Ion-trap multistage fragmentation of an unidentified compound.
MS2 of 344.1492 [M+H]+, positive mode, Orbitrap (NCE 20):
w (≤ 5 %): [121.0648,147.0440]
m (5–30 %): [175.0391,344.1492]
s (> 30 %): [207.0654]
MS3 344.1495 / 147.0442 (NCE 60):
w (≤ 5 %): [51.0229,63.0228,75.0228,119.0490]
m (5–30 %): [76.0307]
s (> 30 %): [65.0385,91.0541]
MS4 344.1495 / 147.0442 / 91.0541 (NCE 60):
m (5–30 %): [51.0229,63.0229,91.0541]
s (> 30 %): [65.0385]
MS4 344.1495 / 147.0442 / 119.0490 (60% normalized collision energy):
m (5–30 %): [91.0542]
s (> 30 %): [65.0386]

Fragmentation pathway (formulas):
C19H22NO5+, minus C10H15NO3 gives C9H7O2+, minus C2O2 gives C7H7+
C19H22NO5+, minus C10H15NO3 gives C9H7O2+, minus CO gives C8H7O+
{"formula": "C19H21NO5", "class": "Cinnamic acids and derivatives", "smiles": "O(C)c1cc(C=CC(=O)NCCc2ccc(O)cc2)cc(OC)c1O", "name": "N-Trans-Sinapoyltyramine"}
